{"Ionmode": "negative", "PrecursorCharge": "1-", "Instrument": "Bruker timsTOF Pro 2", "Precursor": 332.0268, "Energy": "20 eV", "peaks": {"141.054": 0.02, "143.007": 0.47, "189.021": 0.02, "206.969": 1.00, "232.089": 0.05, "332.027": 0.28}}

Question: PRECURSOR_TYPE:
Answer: [M-H]-
Question: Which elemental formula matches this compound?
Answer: C12H13ClFN3O3S
Question: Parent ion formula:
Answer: C12H12ClFN3O3S-
Question: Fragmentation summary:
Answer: 206.969 C7H5ClFO2S-; 143.007 C7H5ClF-
Question: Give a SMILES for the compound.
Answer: c1cc(F)cc(Cl)c1CS(=O)(=O)c1nnc(O)n1CCC
Question: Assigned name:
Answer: 5-[(2-chloro-4-fluorophenyl)methanesulfonyl]-4-propyl-4H-1,2,4-triazol-3-ol
